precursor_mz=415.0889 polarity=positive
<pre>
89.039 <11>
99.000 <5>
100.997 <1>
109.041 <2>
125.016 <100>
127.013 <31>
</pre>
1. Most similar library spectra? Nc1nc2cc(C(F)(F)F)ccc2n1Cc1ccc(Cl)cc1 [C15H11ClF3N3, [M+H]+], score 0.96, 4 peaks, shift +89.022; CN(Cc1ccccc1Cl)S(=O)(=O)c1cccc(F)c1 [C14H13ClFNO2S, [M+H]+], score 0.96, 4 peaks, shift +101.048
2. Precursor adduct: [M+H]+
3. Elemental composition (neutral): C21H19ClN2O3S
4. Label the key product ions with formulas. 89.039 C7H5+
5. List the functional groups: sulfonamide, benzene ring, pyridine, aryl chloride
6. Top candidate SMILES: O=c1ccc(NS(=O)(=O)c2ccc3c(c2)CCC3)cn1Cc1ccccc1Cl
7. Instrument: Bruker timsTOF Pro 2
8. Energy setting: 60 eV
9. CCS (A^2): 195.0
